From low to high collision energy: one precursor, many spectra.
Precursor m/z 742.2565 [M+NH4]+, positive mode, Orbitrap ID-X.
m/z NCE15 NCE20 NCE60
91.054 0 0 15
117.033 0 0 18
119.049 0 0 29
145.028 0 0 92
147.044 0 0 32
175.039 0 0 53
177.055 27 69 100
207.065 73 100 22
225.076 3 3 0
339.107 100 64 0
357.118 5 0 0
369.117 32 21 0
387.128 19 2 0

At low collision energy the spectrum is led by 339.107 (C16H19O8+); at high energy, 177.055 (C10H9O3+) takes over.
{"fragments": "387.128 C17H23O10+; 369.117 C17H21O9+; 339.107 C16H19O8+; 207.065 C11H11O4+; 177.055 C10H9O3+; 175.039 C10H7O3+; 147.044 C9H7O2+; 145.028 C9H5O2+", "formula": "C33H40O18", "class": "Phenylpropanoids and polyketides > Cinnamic acids and derivatives > Hydroxycinnamic acids and derivatives", "np_class": "Shikimates and Phenylpropanoids; Phenylpropanoids (C6-C3)", "smiles": "C1(O)C(OCC2OC(OC(=O)C=Cc3cc(OC)c(O)c(OC)c3)C(OC(=O)C=Cc3ccc(O)c(OC)c3)C(O)C2O)OC(CO)C(O)C1O", "name": "1-Sinapoyl-2-feruloylgentiobiose"}
